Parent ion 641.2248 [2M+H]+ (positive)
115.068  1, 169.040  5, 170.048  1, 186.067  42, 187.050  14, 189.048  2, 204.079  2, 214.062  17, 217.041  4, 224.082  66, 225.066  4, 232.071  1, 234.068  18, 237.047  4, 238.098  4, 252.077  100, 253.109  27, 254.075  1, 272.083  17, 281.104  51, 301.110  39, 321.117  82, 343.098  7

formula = C15H14F2N4O2
fragments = 252.077 C14H10N3O2+, 224.082 C13H10N3O+, 186.067 C10H8N3O+
rdbe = 10
smiles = FC(F)Oc1cccc(-c2n[nH]cc2C(=O)NCC(C)C#N)c1
instrument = Bruker timsTOF Pro 2
collision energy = 40 eV
ccs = 239.5
